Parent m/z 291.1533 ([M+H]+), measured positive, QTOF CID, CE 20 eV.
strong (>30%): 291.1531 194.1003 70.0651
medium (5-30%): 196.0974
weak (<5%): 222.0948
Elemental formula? C16H22N2OS. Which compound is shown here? 3-[(phenylsulfanyl)methyl]-1-(pyrrolidine-2-carbonyl)pyrrolidine. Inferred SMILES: O=C(C1CCCN1)N1CCC(CSc2ccccc2)C1.
